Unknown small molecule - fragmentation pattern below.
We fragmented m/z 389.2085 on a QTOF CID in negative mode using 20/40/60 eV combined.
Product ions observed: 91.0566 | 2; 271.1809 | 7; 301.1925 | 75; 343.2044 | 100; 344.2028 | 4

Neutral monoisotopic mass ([M+HCOO]-): 389.2085 - 44.9982 = 344.2103 Da
Of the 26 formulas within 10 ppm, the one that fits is C20H28N2O3 (+0.9 ppm, RDBE 8).
Main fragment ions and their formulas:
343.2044 C20H27N2O3-, loss of formic acid from the adduct (CH2O2)
301.1925 C18H25N2O2-, loss of C3H4O3
271.1809 C17H23N2O-, loss of C4H6O4
Matched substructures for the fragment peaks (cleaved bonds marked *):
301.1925 *N1CCOCC1C(=O)NCC1(Cc2ccccc2)CCCC1
Our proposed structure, CC(=O)N1CCOCC1C(=O)NCC1(Cc2ccccc2)CCCC1, matches the formula C20H28N2O3.
